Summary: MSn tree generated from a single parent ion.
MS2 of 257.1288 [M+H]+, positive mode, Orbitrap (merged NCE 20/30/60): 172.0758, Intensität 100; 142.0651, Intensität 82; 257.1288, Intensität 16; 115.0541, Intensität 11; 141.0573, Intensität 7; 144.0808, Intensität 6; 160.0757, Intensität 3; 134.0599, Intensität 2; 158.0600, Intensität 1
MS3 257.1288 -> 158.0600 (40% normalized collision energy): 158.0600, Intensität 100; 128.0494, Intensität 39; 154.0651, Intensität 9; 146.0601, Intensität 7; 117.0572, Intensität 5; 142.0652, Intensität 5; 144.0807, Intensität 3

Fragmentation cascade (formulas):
C15H17N2O2+ -(C5H9NO)-> C10H8NO+
Neutral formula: C15H16N2O2
Report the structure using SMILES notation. COc1ccc2cccnc2c1CNC(=O)C1CC1
